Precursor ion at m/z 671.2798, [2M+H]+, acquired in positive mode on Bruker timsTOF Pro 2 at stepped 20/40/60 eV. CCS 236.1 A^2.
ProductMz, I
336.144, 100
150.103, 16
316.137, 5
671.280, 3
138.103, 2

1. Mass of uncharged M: 335.1358
2. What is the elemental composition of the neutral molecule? C16H16F3N5
3. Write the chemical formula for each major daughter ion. 336.144 C16H17F3N5+; 316.137 C16H16F2N5+; 150.103 C8H12N3+
4. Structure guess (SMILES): C(F)(F)(F)c1ccc(NCc2nnc3n2CCCCC3)cc1C#N
